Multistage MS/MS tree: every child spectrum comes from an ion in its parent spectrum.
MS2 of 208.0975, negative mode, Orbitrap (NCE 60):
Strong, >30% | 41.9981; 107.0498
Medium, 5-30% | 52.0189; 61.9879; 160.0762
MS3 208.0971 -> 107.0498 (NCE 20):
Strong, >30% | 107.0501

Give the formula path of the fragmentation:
C11H14NO3- -(C4H7NO2)-> C7H7O-
Question: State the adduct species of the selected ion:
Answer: [M-H]-
Question: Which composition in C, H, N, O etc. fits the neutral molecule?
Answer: C11H15NO3
Question: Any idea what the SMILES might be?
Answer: O=C(O)C1CC=CCC1C(=O)NC1CC1
